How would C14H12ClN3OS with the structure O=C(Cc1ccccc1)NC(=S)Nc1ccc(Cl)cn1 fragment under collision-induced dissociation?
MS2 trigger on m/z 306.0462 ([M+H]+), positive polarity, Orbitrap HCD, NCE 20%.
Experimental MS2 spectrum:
91.0539 3 C7H7+
136.0753 21 C8H10NO+
145.9822 3
170.9775 100 C6H4ClN2S+
188.0041 41 C6H7ClN3S+
306.0453 4 C14H13ClN3OS+
